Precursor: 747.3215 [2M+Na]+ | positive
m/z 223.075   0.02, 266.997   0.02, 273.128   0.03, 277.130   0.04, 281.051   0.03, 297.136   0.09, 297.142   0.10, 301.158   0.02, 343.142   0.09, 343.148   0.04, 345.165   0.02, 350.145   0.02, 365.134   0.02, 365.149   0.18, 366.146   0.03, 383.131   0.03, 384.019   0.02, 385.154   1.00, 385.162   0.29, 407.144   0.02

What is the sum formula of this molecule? C16H24F2N2O5. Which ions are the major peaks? 385.154 C16H24F2N2NaO5+. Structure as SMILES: FC1(F)CCC(C(=O)N2CCOC(CN(CC(=O)O)C(C)=O)C2)CC1. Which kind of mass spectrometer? Bruker timsTOF Pro 2. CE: 60 eV. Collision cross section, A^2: 254.8.
